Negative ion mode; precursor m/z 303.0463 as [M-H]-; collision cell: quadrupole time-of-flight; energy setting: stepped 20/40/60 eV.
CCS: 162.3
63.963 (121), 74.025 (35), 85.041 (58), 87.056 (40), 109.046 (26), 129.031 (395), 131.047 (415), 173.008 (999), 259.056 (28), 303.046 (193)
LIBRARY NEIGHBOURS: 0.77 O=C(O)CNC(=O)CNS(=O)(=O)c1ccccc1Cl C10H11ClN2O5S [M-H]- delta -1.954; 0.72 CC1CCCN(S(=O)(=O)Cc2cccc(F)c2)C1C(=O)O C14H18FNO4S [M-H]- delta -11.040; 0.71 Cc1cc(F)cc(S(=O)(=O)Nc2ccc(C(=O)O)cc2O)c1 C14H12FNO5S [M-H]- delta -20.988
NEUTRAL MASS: 304.0529
FORMULA: C11H13FN2O5S
FRAGMENTS: 173.008 C7H6FO2S-, 131.047 C4H7N2O3-, 129.031 C4H5N2O3-
SMILES: O=C(O)CNC(=O)CNS(=O)(=O)Cc1ccc(F)cc1
